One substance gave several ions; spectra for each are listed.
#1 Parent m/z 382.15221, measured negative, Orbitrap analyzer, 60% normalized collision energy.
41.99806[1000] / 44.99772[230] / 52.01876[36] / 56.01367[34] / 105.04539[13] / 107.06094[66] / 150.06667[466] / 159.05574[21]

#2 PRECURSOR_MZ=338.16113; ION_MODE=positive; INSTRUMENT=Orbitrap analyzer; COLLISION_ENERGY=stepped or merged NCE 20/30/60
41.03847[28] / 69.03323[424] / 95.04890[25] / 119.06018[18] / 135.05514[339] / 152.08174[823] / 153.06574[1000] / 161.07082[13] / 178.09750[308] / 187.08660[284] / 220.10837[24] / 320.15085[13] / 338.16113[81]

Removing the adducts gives 337.1540 from 382.15221 as [M+HCOO]-; 337.1539 from 338.16113 as [M+H]+.
Question: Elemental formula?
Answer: C18H19N5O2
Question: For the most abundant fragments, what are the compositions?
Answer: from the [M+H]+ precursor, 187.08660 C11H11N2O+; 178.09750 C9H12N3O+; 152.08174 C7H10N3O+; 135.05514 C7H7N2O+; 69.03323 C4H5O+
Question: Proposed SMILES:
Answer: CC(Cc1nc(-c2ccccc2)no1)NC(=O)c1n[nH]c2c1CCC2
